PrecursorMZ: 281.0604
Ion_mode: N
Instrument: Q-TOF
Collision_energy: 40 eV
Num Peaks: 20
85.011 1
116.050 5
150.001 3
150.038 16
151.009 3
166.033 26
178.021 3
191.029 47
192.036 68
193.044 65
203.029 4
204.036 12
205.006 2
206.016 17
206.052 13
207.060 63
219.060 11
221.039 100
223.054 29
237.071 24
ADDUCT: [M-H]-
NEUTRAL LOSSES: C2H4O2 (acetic acid) to 221.039
FORMULA: C12H14N2O4S
SMILES: CCc1c(C)sc2[nH]c(COCC(=O)O)nc(=O)c12
NAME: 2-({5-ethyl-6-methyl-4-oxo-1H,4H-thieno[2,3-d]pyrimidin-2-yl}methoxy)acetic acid
